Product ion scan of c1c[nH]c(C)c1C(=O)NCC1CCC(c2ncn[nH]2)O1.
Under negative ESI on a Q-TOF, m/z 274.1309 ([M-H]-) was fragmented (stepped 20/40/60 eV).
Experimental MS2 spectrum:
+++ (30-100%) at m/z 108.056 [C5H6N3-]	167.094 [C7H11N4O-]	193.073 [C8H9N4O2-]	274.131 [C13H16N5O2-].
++ (5-30%) at m/z 80.050 [C5H6N-].
Collision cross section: 168.3
